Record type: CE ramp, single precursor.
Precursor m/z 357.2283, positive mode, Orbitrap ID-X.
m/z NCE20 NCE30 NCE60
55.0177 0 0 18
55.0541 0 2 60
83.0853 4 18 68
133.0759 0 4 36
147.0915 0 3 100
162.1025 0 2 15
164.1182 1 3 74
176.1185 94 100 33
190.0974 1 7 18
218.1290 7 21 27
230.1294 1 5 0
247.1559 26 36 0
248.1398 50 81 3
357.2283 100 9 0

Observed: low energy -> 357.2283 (C20H29N4O2+) base peak; high energy -> 147.0915 (C9H11N2+) base peak.
- PRECURSOR_TYPE: [M+H]+
- What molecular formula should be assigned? C20H28N4O2
- What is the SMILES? C1C(C(=O)N2CCC(c3ccncn3)CC2)CN1C(=O)C1CCCCC1
